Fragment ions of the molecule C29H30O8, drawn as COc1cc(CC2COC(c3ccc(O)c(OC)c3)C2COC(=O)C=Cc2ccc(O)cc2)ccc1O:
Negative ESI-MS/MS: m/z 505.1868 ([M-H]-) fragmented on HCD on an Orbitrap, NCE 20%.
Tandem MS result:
145.0289 [38] 163.0393 [204] 177.0549 [84] 190.9974 [25] 231.1221 [155] 232.1252 [30] 269.0289 [45] 271.0433 [38] 273.1319 [42] 505.1845 [1000]
